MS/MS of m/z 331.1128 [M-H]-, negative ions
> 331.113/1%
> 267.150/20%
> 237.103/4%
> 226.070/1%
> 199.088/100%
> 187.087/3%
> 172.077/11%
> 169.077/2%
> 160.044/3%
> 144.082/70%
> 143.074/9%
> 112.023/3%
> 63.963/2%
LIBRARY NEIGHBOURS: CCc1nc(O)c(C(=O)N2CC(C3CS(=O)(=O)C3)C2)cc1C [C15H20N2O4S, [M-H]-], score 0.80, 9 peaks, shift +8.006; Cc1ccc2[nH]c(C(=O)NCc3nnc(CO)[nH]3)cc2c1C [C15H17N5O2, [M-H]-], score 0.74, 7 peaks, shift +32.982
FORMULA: C17H20N2O3S
FRAGMENTS: 267.150 C17H19N2O-, 199.088 C12H11N2O-, 144.082 C10H10N-
SMILES: c1(C)cc(C)cc2[nH]c(C(=O)N3CC(C4CS(=O)(=O)C4)C3)cc12
INSTRUMENT: Bruker timsTOF Pro 2
COLLISION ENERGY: 40 eV
CCS: 188.0
